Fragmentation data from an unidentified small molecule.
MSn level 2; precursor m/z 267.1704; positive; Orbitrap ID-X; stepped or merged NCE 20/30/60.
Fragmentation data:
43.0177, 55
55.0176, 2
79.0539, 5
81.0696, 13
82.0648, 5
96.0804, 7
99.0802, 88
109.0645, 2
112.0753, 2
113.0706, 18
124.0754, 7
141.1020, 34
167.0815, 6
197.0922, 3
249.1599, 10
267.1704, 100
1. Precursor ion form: [M+H]+
2. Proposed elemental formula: C14H22N2O3
3. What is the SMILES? CC1CC(C)C(C(=O)N2CCC3(CNC(=O)C3)C2)O1
